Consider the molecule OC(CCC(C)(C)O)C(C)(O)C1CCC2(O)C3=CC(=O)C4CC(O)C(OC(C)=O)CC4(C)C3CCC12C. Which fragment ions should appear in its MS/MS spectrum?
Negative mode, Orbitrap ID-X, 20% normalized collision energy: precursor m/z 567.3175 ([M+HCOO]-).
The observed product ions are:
44.998 (98, CHO2-), 59.013 (14, C2H3O2-), 159.102 (44), 361.200 (6, C21H29O5-), 461.290 (34, C27H41O6-), 479.301 (3, C27H43O7-), 521.312 (100, C29H45O8-), 567.317 (41)
